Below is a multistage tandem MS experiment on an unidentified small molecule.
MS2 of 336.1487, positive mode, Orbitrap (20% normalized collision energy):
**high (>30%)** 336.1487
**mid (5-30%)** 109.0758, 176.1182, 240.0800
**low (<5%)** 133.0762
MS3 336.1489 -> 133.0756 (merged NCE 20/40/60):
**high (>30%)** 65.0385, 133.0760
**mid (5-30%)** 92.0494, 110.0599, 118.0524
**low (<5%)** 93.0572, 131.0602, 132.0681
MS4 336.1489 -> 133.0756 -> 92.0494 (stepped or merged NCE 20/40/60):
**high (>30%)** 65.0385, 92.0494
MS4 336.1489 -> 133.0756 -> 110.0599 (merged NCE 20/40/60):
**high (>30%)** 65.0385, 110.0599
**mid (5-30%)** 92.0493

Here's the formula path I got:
C15H22N5O2S+ -(C7H13N3O2S)-> C8H9N2+ -(C2H3N)-> C6H6N+
1. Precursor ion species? [M+H]+
2. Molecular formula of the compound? C15H21N5O2S
3. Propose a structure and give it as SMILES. Cc1ccnc(N2CCN(S(=O)(=O)c3c(C)cnn3C)CC2)c1
